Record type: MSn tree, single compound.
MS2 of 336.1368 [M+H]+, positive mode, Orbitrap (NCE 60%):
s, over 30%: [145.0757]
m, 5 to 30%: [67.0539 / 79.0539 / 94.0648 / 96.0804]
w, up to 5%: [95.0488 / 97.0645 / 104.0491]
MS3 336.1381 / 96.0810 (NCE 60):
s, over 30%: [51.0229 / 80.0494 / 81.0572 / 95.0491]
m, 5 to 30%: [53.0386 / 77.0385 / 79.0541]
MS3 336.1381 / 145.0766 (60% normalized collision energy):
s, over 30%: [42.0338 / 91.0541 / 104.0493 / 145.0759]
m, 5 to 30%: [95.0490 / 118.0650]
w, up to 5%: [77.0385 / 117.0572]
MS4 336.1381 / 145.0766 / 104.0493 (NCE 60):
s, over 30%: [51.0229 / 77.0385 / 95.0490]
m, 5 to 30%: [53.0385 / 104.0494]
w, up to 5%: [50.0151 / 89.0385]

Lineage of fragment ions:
C16H22N3O3S+, minus C10H12N2O3S gives C6H10N+
C16H22N3O3S+, minus C7H13NO3S gives C9H9N2+, minus C2H3N gives C7H6N+
Question: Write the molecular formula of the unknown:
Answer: C16H21N3O3S
Question: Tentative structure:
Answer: CS(=O)(=O)NC1CC(Cn2ccnc2-c2ccccc2)CC1O
